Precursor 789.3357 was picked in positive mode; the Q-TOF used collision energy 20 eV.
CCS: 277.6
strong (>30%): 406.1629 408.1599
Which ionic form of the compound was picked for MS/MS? [2M+Na]+. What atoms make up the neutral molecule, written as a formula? C17H26ClN5O3. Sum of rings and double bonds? 7.
